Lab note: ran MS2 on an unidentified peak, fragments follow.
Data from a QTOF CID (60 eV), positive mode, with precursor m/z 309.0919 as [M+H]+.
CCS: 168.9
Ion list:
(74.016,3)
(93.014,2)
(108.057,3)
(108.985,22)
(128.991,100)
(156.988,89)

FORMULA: C14H14ClFN4O
SMILES: O=C(c1cc(Cl)ccc1F)N1CCCCC1c1nc[nH]n1
